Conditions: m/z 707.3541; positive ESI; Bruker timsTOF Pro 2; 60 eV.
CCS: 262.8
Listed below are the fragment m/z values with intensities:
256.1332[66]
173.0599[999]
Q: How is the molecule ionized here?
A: [2M+H]+
Q: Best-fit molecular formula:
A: C20H23N3O3
Q: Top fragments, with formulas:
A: 256.1332 C16H18NO2+, 173.0599 C11H9O2+
Q: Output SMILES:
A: CCc1ccc2occ(C(=O)N3CCCCC3c3noc(CC)n3)c2c1
Q: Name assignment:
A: 2-(5-ethyl-1,2,4-oxadiazol-3-yl)-1-(5-ethyl-1-benzofuran-3-carbonyl)piperidine
